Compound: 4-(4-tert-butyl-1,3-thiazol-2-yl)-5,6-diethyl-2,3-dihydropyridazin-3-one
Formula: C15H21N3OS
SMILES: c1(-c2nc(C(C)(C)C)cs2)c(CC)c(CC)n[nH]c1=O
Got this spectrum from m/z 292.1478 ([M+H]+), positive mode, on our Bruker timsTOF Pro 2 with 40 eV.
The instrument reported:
81.0702|0.03
177.0610|0.04
178.0980|0.16
182.0641|0.05
192.0850|0.81
194.0901|0.10
220.0803|0.05
236.0859|0.11 C11H14N3OS+
237.1065|0.04
248.0858|0.08 C12H14N3OS+
249.0947|0.04 C12H15N3OS+
262.1010|0.26 C13H16N3OS+
276.1168|0.60 C14H18N3OS+
277.1236|0.47 C14H19N3OS+
292.1483|1.00 C15H22N3OS+
Collision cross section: 167.1
